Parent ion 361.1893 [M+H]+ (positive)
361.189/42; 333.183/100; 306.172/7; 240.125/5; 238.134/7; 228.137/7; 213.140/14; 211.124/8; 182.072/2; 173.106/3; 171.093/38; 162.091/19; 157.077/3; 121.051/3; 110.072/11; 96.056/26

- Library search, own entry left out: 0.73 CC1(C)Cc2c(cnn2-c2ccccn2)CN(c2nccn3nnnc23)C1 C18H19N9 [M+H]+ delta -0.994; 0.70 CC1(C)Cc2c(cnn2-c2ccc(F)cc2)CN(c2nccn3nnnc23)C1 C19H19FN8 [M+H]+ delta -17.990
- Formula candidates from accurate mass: C21H23F3N2 (+1.9 ppm), C19H20N8 (+2.6 ppm), C15H25F5N2O2 (-4.4 ppm), C10H28N6O6S (+8.1 ppm), C14H28F3N2O3P (+8.5 ppm); 56 CHNOPSFCl formulas within 10 ppm
- From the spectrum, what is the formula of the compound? C19H20N8
- What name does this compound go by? 7,7-dimethyl-1-phenyl-5-{[1,2,3,4]tetrazolo[1,5-a]pyrazin-8-yl}-1H,4H,5H,6H,7H,8H-pyrazolo[4,3-c]azepine
- Deduced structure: CC1(C)Cc2c(cnn2-c2ccccc2)CN(c2nccn3nnnc23)C1
- Instrument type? Bruker timsTOF Pro 2
- Which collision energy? 20 eV
- CCS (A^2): 185.6
